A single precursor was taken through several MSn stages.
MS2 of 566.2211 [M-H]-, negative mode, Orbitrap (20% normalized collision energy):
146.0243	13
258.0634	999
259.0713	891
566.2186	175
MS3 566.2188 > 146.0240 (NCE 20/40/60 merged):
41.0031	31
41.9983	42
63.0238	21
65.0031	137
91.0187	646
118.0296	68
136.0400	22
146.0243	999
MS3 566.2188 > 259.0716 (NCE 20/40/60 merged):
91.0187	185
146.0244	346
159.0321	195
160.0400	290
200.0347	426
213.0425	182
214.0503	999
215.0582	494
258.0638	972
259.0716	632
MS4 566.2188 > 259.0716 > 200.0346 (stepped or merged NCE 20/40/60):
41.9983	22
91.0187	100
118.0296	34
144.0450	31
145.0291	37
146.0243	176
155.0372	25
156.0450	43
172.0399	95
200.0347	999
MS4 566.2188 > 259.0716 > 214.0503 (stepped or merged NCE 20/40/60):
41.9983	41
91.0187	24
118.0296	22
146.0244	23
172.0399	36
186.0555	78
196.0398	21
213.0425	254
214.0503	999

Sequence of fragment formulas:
C32H29FN5O4- -(C24H25FN4O2)-> C8H4NO2-
C32H29FN5O4- -(C19H18FN3)-> C13H11N2O4- -(C2H5NO)-> C11H6NO3-
C32H29FN5O4- -(C19H18FN3)-> C13H11N2O4- -(CH3NO)-> C12H8NO3-
1. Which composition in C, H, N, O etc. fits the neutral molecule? C32H30FN5O4
2. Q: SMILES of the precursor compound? N#Cc1ccc(N2CCN(Cc3ccc(COc4cccc5c4CN(C4CCC(=O)NC4=O)C5=O)cc3)CC2)c(F)c1
3. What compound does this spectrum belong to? Mezigdomide
